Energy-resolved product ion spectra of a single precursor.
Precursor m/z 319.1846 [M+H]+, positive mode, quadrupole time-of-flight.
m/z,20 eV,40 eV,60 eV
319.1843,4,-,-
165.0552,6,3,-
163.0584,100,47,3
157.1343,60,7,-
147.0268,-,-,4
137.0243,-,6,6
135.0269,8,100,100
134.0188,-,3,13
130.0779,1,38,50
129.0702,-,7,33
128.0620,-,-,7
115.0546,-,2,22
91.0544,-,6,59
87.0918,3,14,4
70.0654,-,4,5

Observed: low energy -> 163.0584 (C10H11S+) base peak; high energy -> 135.0269 (C8H7S+) base peak.
Q: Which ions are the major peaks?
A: 163.0584 C10H11S+; 157.1343 C8H17N2O+; 135.0269 C8H7S+; 134.0188 C8H6S+; 130.0779 C10H10+; 129.0702 C10H9+; 115.0546 C9H7+; 91.0544 C7H7+
Q: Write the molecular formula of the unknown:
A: C18H26N2OS
Q: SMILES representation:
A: CC(C)C(=O)N1CCC(NC2CCCSc3ccccc32)C1
Q: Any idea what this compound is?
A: 2-methyl-1-{3-[(2,3,4,5-tetrahydro-1-benzothiepin-5-yl)amino]pyrrolidin-1-yl}propan-1-one
